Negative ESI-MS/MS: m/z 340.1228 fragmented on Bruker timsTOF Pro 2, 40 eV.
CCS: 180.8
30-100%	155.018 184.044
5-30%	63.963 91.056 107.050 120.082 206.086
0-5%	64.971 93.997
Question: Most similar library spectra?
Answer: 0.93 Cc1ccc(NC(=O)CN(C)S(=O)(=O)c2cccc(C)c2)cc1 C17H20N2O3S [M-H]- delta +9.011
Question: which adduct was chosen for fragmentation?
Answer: [M-H]-
Question: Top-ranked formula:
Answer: C16H23NO5S
Question: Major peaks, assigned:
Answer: 206.086 C8H16NO3S-, 184.044 C8H10NO2S-, 155.018 C7H7O2S-, 107.050 C7H7O-, 91.056 C7H7-, 64.971 HO2S-, 63.963 O2S-
Question: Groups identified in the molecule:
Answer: carboxylic acid, methoxy, sulfonamide, benzene ring
Question: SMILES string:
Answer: OC(=O)c1ccc(C)cc1S(=O)(=O)N(C)C1CCC(OC)CC1
